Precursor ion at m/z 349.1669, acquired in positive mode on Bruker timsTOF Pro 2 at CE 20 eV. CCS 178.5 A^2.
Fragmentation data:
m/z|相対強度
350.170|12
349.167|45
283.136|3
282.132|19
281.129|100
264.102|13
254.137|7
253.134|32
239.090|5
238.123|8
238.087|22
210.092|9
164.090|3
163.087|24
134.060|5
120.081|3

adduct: [M+H]+
formula: C20H20N4O2
smiles: CN(Cc1cccc(C(N)=O)c1)C(=O)C(c1ccccc1)n1cccn1
